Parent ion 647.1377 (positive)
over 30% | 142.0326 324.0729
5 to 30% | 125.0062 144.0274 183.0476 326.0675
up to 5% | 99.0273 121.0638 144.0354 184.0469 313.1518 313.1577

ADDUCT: [2M+H]+
FORMULA: C15H17NO3S2
SMILES: Cc1ccc(C(=O)NC(C)c2ccc(S(C)(=O)=O)cc2)s1
INSTRUMENT: Bruker timsTOF Pro 2
COLLISION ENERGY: 40 eV
CCS: 230.5
